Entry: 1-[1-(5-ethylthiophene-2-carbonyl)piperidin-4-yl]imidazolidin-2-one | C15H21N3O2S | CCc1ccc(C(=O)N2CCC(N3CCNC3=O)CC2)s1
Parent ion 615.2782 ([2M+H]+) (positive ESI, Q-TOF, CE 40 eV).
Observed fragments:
87.056	3
139.022	46
152.120	10
196.109	82
308.143	100
Collision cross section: 241.1
